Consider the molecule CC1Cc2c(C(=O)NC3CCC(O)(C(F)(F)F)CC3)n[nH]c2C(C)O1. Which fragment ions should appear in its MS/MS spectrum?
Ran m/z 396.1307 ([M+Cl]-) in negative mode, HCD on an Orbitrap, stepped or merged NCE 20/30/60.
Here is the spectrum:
40.0183:0.022
41.9980:0.075
61.9880:0.150
68.9952:0.104
107.0611:0.353
150.0669:0.026
151.0874:0.087
246.1250:0.245
290.1513:0.336
360.1541:1.000
396.1310:0.102
